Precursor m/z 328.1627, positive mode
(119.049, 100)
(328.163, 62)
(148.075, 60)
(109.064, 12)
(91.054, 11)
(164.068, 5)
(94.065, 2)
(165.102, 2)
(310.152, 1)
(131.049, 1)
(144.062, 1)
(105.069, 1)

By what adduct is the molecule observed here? [M+H]+. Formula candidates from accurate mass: C10H22FN5O6 (0.0 ppm), C16H20F3N3O (-1.3 ppm), C11H26N3O6P (-1.5 ppm), C9H17F4N9 (+3.4 ppm), C13H21F4N3O2 (-4.8 ppm); 19 CHNOPSFCl formulas within 5 ppm. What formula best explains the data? C16H20F3N3O. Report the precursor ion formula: C16H21F3N3O+. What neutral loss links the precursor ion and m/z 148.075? C7H11F3N2. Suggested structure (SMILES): NCCc1ccc(C(=O)NCC23CNCC2(C(F)(F)F)C3)cc1. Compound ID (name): rac-4-(2-aminoethyl)-N-{[(1R,5S)-5-(trifluoromethyl)-3-azabicyclo[3.1.0]hexan-1-yl]methyl}benzamide. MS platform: Orbitrap ID-X. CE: stepped or merged NCE 15/20/30/60.
